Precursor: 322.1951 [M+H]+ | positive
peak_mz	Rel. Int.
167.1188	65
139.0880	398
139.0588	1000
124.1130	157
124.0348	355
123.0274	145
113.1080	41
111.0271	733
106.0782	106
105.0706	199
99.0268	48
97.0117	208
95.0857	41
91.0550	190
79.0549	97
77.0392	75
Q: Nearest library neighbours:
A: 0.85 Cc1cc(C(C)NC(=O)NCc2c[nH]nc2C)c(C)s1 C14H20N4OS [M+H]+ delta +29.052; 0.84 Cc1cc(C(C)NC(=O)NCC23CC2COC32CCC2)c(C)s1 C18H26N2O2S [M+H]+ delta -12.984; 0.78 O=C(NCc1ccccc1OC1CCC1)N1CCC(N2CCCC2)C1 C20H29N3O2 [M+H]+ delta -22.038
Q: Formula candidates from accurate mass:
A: C17H27N3OS (+1.1 ppm), C15H32NO2PS (-4.1 ppm), C16H32ClNOS (-4.6 ppm), C10H24FN9S (+5.9 ppm), C9H23F4N7O (-6.8 ppm); 18 CHNOPSFCl formulas within 10 ppm
Q: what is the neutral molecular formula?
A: C17H27N3OS
Q: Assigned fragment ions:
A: 139.0880 C7H11N2O+; 139.0588 C8H11S+; 124.0348 C7H8S+; 111.0271 C6H7S+; 97.0117 C5H5S+
Q: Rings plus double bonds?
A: 6
Q: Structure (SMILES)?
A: Cc1cc(C(C)NC(=O)N2CCC(N3CCCC3)C2)c(C)s1
Q: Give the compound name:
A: N-[1-(2,5-dimethylthiophen-3-yl)ethyl]-[1,3'-bipyrrolidine]-1'-carboxamide
Q: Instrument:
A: Bruker timsTOF Pro 2
Q: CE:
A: 60 eV
Q: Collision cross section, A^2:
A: 171.3
